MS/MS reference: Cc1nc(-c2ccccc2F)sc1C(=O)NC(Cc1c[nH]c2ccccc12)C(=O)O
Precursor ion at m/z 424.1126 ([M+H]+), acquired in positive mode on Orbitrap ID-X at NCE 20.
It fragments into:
INTENSE, 30-100%: 220.023 [C11H7FNOS+],424.113 [C22H19FN3O3S+]
MODERATE, 5-30%: 159.092 [C10H11N2+],378.107 [C21H17FN3OS+]
FAINT, 0-5%: 238.033
